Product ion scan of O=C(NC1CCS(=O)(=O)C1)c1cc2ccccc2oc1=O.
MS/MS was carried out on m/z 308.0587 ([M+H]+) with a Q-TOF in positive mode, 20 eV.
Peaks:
strong (>30%): 173.0240 308.0594
medium (5-30%): 172.0400 215.0586 290.0491
weak (<5%): 214.0507 242.0819
